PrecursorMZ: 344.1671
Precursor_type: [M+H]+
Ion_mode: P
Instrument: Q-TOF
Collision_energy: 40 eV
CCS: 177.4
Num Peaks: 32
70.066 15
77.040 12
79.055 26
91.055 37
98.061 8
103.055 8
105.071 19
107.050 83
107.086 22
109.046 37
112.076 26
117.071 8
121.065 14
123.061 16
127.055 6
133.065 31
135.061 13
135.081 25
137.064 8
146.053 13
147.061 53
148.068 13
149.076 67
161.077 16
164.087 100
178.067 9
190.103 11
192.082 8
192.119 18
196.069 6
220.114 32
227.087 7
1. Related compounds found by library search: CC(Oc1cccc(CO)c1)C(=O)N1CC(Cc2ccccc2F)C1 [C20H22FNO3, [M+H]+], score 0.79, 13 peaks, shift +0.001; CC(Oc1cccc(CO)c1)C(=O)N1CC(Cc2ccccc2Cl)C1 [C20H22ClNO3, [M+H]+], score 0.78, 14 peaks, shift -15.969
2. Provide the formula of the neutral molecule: C20H22FNO3
3. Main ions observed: 220.114 C13H15FNO+; 164.087 C10H11FN+; 149.076 C10H10F+; 147.061 C10H8F+; 135.081 C9H11O+; 133.065 C9H9O+; 112.076 C6H10NO+; 109.046 C7H6F+
4. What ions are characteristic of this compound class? 109.046 = fluorobenzyl; 70.066 = pyrrolinium (proline/pyrrolidine immonium)
5. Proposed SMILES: CC(Oc1cccc(CO)c1)C(=O)N1CCCC1c1cccc(F)c1
6. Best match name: 1-[2-(3-fluorophenyl)pyrrolidin-1-yl]-2-[3-(hydroxymethyl)phenoxy]propan-1-one
